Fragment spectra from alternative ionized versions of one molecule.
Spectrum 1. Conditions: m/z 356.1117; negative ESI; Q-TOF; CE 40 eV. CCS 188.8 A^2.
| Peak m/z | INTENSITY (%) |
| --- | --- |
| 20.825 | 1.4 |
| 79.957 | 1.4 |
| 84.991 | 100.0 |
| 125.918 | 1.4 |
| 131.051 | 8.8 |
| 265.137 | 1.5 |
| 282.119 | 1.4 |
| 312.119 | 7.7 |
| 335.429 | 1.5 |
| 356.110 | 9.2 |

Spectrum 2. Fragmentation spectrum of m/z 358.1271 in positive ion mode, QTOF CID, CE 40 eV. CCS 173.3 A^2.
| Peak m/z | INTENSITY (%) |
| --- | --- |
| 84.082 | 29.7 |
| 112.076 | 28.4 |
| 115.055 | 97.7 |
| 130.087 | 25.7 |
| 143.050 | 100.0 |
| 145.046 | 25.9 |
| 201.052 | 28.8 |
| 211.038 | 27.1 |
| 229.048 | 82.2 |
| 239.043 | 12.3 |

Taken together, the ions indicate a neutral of 357.1190 from 356.1117 as [M-H]-, 357.1198 from 358.1271 as [M+H]+.
Formula: C17H18F3NO4
Fragments: from the [M-H]- precursor, 312.119 C16H17F3NO2-, 84.991 CF3O-
Name: 1-{2-[2-(trifluoromethoxy)phenyl]cyclopropanecarbonyl}piperidine-3-carboxylic acid
Smiles: C1CC(C(=O)O)CN(C(=O)C2CC2c2ccccc2OC(F)(F)F)C1
